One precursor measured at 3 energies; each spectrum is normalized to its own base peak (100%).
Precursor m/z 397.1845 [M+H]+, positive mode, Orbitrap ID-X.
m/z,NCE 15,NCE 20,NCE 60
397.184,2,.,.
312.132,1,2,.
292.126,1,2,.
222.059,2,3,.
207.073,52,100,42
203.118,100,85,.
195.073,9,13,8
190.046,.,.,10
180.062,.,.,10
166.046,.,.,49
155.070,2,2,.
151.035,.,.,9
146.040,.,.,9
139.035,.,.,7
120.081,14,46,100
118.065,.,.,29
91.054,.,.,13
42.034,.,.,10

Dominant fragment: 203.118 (C12H15N2O+) at low energy, 120.081 (C8H10N+) at high energy.
1. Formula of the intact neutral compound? C22H22F2N4O
2. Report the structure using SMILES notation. Cn1cc(CNc2cccc(CN3CCCC3=O)c2)c(-c2cc(F)ccc2F)n1
